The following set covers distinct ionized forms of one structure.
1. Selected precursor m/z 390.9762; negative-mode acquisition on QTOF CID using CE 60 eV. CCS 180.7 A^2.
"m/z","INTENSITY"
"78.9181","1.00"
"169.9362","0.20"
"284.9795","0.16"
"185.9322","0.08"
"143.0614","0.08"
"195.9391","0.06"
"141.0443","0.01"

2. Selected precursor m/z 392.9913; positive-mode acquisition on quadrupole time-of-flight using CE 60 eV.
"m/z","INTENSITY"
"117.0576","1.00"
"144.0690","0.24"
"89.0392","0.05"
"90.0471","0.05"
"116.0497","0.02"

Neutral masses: 391.9835 from 390.9762 as [M-H]-, 391.9840 from 392.9913 as [M+H]+.
formula	C16H13BrN2O3S
fragments	from the [M+H]+ precursor, 144.0690 C9H8N2+; 90.0471 C7H6+; 89.0392 C7H5+
smiles	COc1cc(S(=O)(=O)Nc2cnc3ccccc3c2)ccc1Br
